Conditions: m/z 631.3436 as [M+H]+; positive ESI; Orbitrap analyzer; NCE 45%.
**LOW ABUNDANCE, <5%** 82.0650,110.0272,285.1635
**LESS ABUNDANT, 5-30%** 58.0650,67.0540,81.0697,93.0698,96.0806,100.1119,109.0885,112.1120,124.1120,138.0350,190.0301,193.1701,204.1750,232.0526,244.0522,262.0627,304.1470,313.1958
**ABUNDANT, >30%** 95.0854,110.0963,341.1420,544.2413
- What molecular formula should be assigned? C32H47FN6O4S
- Compound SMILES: CCN(C(=O)c1cc(F)ccc1Oc1cncnc1N1CC2(CCN(CC3CCC(NS(=O)(=O)CC)CC3)CC2)C1)C(C)C
